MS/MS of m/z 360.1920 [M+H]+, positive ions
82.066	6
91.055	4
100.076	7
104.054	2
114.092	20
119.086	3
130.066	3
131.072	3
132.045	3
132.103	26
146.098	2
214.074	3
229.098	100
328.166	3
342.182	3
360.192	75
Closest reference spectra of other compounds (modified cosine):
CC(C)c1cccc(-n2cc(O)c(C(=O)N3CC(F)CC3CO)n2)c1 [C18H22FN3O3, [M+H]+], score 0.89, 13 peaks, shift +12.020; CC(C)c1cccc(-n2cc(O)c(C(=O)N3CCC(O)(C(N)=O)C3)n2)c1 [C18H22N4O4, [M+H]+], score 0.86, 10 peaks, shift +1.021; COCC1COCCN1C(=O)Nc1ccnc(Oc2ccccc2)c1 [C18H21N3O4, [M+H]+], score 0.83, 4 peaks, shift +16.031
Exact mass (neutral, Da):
359.1845
Formula:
C19H25N3O4
Peak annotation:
229.098 C13H13N2O2+, 132.103 C6H14NO2+, 114.092 C6H12NO+
Indicative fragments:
91.055 = benzyl/tropylium
SMILES:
COC1CC(CO)N(C(=O)c2nn(-c3cccc(C(C)C)c3)cc2O)C1
Instrument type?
Bruker timsTOF Pro 2
Energy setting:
20/40/60 eV combined
Collision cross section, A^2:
192.5
